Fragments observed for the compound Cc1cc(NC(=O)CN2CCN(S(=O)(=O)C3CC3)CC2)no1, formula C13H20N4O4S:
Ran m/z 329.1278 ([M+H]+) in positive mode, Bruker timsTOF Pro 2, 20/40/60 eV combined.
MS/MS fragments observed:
# m/z|norm. int.|annotation
329.1283|0.44|C13H21N4O4S+
205.0825|0.06|
203.0855|1.00|C8H15N2O2S+
191.0850|0.03|C7H15N2O2S+
99.0919|0.05|C5H11N2+
97.0763|0.28|C5H9N2+
83.0605|0.04|C4H7N2+
70.0653|0.03|C4H8N+
Ion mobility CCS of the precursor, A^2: 177.8
